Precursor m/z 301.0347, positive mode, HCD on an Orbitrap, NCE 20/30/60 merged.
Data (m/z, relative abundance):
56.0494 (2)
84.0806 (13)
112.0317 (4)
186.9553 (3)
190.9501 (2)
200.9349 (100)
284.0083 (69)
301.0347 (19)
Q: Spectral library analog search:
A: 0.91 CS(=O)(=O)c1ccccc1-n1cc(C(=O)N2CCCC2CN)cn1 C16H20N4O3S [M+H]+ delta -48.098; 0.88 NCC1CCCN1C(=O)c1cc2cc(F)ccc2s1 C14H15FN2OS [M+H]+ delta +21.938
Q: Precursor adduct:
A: [M+H]+
Q: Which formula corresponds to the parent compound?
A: C12H14BrFN2O
Q: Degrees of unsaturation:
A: 6
Q: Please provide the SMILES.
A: NCC1CCCN1C(=O)c1ccc(Br)cc1F
